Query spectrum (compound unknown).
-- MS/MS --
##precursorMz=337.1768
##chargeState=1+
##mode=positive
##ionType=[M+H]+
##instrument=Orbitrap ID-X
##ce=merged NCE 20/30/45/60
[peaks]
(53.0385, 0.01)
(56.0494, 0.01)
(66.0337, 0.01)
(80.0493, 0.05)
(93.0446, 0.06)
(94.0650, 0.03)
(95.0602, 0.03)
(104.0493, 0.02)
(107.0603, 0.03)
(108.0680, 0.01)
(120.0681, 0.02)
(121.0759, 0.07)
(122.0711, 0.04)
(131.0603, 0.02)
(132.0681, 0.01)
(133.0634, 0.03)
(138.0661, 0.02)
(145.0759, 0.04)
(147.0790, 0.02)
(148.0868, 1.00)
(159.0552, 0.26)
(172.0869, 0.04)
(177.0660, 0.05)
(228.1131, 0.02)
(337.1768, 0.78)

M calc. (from [M+H]+): 337.1768 - 1.0073 = 336.1695 Da
19 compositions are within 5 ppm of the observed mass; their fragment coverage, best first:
C15H21FN6O2 -4.4 ppm, 100%
C18H20N6O -1.0 ppm, 97%
C13H20F4N6 +2.9 ppm, 77%
Tie-break: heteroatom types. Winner C18H20N6O (-1.0 ppm, RDBE 12); runner-up C15H21FN6O2 needs more element kinds.
Explaining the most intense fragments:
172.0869 C10H10N3+, loss of C8H11N3O
159.0552 C9H7N2O+, loss of C9H14N4
148.0868 C8H10N3+, loss of C10H11N3O
122.0711 C6H8N3+, loss of C12H13N3O
121.0759 C7H9N2+, loss of C11H12N4O
107.0603 C6H7N2+, loss of C12H14N4O
95.0602 C5H7N2+, loss of C13H14N4O
93.0446 C5H5N2+, loss of C13H16N4O
80.0493 C5H6N+, loss of C13H15N5O
Structural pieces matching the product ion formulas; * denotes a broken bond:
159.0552 *C(=O)c1nn(C)c2ccccc12
148.0868 *C1CN(c2ccc(C)nn2)C1
95.0602 *c1ccc(C)nn1
93.0446 *c1ccc(C)nn1
Answer: C18H20N6O, Cc1ccc(N2CC(N(C)C(=O)c3nn(C)c4ccccc34)C2)nn1
